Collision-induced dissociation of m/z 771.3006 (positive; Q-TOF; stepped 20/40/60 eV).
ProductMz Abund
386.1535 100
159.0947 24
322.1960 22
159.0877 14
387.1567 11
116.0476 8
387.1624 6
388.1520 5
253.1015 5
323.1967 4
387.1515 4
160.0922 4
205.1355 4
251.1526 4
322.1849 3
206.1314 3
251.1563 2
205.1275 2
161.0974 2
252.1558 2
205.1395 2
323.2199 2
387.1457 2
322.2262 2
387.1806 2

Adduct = [2M+H]+
Formula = C20H23N3O3S
Precursor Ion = C40H47N6O6S2+
Rdbe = 11
Groups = amide, nitrile, sulfonamide, benzene ring
Smiles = Cc1cc(C)c(NC(=O)CN(C)S(=O)(=O)Cc2ccc(C#N)cc2)c(C)c1
